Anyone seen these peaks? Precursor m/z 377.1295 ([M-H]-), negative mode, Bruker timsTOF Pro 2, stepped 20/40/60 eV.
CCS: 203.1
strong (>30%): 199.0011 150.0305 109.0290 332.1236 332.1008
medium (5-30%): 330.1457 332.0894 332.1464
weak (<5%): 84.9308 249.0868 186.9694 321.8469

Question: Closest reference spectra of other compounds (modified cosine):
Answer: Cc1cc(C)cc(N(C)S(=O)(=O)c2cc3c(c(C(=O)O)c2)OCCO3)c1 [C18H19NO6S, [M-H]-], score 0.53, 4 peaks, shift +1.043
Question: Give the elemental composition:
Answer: C17H22N4O4S
Question: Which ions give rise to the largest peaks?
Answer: 109.0290 C6H5O2-
Question: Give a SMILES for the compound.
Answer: CCN1CCN(S(=O)(=O)c2cccc3c2OCCO3)CC1c1ncc[nH]1
